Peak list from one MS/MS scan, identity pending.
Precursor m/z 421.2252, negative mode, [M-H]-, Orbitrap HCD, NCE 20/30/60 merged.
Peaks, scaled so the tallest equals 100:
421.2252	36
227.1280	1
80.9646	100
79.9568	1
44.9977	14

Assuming [M-H]-, what neutral mass results? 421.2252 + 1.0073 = 422.2325 Da.
How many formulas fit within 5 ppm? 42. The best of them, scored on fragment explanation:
C21H39FO3S2 0.0 ppm, 100%
C24H30N4O3 +1.6 ppm, 13%
C16H34N6O5S +3.2 ppm, 100%
C20H38O7S -3.2 ppm, 100%
C23H34O7 +4.8 ppm, 13%
Coverage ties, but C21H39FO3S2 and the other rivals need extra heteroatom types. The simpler C20H38O7S is right (-3.2 ppm; RDBE 2).
Fragment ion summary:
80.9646 HO3S-, loss of C20H36O4
44.9977 CHO2-, loss of C19H36O5S
Fragments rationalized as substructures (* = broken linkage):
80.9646 *S(=O)(=O)O
The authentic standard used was Docusate, C20H38O7S, SMILES CCCCC(CC)COC(=O)CC(C(=O)OCC(CC)CCCC)S(=O)(=O)O.
Note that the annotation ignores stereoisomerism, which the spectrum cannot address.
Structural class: Fatty acid esters
